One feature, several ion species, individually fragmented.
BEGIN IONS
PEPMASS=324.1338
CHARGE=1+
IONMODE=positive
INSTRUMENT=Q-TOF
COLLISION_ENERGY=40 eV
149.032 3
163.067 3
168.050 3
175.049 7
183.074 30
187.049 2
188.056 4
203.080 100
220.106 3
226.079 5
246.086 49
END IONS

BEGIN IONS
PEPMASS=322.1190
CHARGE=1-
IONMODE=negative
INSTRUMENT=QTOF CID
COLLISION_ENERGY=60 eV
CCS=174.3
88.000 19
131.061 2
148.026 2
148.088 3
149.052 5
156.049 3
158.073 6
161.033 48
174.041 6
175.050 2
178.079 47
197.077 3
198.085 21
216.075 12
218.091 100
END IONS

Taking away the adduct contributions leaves 323.1265 from 324.1338 as [M+H]+; 323.1263 from 322.1190 as [M-H]-.
{"formula": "C13H17F4N3O2", "fragments": "from the [M+H]+ precursor, 203.080 C9H10F3N2+", "smiles": "O=C(OCCCF)N1CCC(c2ncc(C(F)(F)F)[nH]2)CC1"}
